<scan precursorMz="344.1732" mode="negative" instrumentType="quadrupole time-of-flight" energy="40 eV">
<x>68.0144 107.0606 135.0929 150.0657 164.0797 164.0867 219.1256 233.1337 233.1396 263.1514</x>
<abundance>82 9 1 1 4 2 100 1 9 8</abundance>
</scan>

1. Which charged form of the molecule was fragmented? [M-H]-
2. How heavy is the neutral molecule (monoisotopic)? 345.1801
3. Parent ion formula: C17H22N5O3-
4. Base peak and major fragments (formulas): 263.1514 C13H19N4O2-; 233.1396 C12H17N4O-; 219.1256 C11H15N4O-; 107.0606 C6H7N2-; 68.0144 C3H2NO-
5. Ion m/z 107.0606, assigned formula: C6H7N2-
6. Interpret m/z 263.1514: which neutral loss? C4H3NO
7. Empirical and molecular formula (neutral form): C17H23N5O3
8. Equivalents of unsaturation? 9
9. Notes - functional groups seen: amide, tertiary amine, piperazine, pyrazole
10. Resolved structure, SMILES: CC1Cc2c(C(=O)N3CCN(Cc4ccon4)CC3)n[nH]c2C(C)O1
